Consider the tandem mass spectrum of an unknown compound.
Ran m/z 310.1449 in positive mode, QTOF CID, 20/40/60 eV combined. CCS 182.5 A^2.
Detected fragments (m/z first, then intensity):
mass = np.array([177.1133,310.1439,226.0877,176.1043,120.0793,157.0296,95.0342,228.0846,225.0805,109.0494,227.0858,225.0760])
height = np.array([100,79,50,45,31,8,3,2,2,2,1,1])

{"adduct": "[M+Na]+", "neutral_mass": "287.1555", "precursor_ion": "C14H25NNaO3S+", "fragments": "226.0877 C9H17NNaO2S+, 177.1133 C9H16NNaO+, 176.1043 C9H15NNaO+, 157.0296 C5H10NaO2S+, 120.0793 C6H11NNa+", "formula": "C14H25NO3S", "rdbe": "3", "groups": "amide", "smiles": "CC1OCCC1S(=O)C(C)C(=O)NC1CCCCC1"}
